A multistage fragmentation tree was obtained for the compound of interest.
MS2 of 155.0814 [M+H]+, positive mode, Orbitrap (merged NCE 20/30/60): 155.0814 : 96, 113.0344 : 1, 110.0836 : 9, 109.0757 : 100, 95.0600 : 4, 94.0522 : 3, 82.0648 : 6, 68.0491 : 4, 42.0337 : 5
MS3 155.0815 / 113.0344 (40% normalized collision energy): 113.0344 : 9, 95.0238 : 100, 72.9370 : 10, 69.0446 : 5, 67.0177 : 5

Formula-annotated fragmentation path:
C7H11N2O2+, minus C3H6 gives C4H5N2O2+
Formula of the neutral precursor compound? C7H10N2O2. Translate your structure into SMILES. CC(C(=O)O)c1ccnn1C.
